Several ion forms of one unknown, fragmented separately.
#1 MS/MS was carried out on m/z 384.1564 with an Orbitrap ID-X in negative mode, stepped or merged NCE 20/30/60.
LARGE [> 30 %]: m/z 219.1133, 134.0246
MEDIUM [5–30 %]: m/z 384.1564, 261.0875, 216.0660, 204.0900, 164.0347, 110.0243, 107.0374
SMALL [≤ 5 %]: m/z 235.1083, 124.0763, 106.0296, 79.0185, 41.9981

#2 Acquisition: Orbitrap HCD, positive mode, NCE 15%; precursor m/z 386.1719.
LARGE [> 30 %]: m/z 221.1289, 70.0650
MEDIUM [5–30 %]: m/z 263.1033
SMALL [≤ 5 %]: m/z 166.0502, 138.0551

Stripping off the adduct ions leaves 385.1637 from 384.1564 as [M-H]-, 385.1646 from 386.1719 as [M+H]+.
Q: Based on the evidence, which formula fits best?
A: C20H23N3O5
Q: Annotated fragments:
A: from the [M+H]+ precursor, 263.1033 C13H15N2O4+; 221.1289 C12H17N2O2+; 166.0502 C8H8NO3+; 70.0650 C4H8N+
Q: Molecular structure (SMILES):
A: COc1ccc(NC(=O)C2CCCN2C(=O)C(C)NC(=O)c2ccco2)cc1
